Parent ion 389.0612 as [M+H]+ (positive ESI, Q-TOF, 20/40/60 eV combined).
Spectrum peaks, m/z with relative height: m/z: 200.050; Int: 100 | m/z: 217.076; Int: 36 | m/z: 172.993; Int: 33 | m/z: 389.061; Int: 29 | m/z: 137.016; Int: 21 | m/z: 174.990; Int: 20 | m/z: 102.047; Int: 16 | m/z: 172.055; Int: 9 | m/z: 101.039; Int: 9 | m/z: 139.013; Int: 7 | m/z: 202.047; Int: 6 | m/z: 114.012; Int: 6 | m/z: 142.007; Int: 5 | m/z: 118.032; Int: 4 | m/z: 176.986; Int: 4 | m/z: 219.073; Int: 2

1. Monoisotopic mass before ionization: 388.0528
2. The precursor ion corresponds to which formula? C15H19Cl2N4O2S+
3. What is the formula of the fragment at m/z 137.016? C8H6Cl+
4. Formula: C15H18Cl2N4O2S
5. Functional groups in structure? amide, methoxy, thioether, benzene ring, aryl chloride
6. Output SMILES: COCCn1cnnc1SCC(=O)NC(C)c1ccc(Cl)cc1Cl
7. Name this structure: N-[1-(2,4-dichlorophenyl)ethyl]-2-{[4-(2-methoxyethyl)-4H-1,2,4-triazol-3-yl]sulfanyl}acetamide
